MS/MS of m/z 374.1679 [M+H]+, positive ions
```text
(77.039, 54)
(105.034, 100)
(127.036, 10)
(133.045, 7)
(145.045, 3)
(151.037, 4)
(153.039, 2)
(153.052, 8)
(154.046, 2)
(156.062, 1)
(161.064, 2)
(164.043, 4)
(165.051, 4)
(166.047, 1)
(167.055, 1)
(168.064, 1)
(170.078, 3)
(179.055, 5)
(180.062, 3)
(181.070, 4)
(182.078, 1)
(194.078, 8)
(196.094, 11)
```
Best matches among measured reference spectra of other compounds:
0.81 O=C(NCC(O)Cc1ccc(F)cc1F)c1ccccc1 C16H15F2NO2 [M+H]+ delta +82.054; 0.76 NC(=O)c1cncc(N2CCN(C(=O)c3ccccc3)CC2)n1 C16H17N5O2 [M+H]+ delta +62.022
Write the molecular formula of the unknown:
C20H21F2N3O2
Annotate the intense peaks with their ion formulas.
196.094 C11H12F2N+; 194.078 C11H10F2N+; 179.055 C10H7F2N+; 153.052 C9H7F2+; 133.045 C9H6F+; 127.036 C7H5F2+; 105.034 C7H5O+; 77.039 C6H5+
SMILES:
c1c(C2C(NC(=O)CNC(=O)c3ccccc3)CCN2C)ccc(F)c1F
MS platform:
Bruker timsTOF Pro 2
Collision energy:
60 eV
CCS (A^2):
188.5
